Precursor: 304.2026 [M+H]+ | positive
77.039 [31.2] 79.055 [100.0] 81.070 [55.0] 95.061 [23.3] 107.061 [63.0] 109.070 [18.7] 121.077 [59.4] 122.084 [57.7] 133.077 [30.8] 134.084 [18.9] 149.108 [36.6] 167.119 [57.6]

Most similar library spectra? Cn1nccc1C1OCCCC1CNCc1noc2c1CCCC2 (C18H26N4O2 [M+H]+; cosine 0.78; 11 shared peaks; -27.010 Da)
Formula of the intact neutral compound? C17H25N3O2
Annotate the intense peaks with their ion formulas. 121.077 C7H9N2+; 107.061 C6H7N2+; 79.055 C6H7+
Identify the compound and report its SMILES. CC(C(=O)NCC1CCCOC1c1nccn1C)=C1CCC1
Which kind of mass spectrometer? Bruker timsTOF Pro 2
Collision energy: 60 eV
CCS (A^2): 175.0
